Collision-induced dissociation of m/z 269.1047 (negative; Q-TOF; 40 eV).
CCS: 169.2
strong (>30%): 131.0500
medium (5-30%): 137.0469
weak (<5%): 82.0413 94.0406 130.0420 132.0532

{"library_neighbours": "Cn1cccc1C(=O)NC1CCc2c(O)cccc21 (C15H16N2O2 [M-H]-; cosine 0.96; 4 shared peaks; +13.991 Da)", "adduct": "[M-H]-", "formula": "C14H14N4O2", "smiles": "c1(C)ccc2oc(C(=O)NCCc3nnc[nH]3)cc2c1", "name": "5-methyl-N-[2-(4H-1,2,4-triazol-3-yl)ethyl]-1-benzofuran-2-carboxamide"}
